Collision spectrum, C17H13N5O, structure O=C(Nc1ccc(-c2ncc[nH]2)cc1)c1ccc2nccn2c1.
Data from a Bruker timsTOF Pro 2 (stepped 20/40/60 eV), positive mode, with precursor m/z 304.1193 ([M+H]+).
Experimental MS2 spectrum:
117.0459:29;
119.0610:13;
145.0408:18;
159.0798:9;
160.0873:19;
161.0716:14;
186.0666:10;
304.1196:100
